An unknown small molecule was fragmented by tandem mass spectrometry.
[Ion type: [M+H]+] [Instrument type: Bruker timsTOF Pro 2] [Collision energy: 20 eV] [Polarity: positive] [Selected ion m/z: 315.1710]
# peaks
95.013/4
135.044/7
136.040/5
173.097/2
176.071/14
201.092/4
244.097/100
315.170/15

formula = C18H22N2O3
smiles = COc1ccccc1C(CNC(=O)c1ccco1)N1CCCC1
